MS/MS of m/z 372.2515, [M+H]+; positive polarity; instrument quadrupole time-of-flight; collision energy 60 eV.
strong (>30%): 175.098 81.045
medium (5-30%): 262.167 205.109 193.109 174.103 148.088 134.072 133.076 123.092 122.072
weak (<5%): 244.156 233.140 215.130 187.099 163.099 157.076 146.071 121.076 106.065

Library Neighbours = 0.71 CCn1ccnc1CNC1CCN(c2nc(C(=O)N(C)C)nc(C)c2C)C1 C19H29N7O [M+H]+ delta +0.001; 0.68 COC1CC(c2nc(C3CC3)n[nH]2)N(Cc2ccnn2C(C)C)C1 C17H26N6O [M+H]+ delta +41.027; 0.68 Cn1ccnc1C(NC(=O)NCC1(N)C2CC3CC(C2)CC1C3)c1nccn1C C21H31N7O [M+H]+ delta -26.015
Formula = C19H29N7O
Precursor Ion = C19H30N7O+
Groups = amide, secondary amine, pyrrolidine, imidazole, pyrimidine
Smiles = CNC(=O)c1nc(C)c(C)c(N2CCC(NCc3nccn3C(C)C)C2)n1
